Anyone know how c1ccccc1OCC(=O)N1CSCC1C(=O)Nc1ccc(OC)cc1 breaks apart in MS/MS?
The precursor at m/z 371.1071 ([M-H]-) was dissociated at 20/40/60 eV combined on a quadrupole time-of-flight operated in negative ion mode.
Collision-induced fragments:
Major (over 30%) at m/z 231.078, 191.083, 93.035.
Moderate (5 to 30%) at m/z 237.070, 208.044, 176.059, 134.025, 107.038.
Ion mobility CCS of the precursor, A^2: 191.1
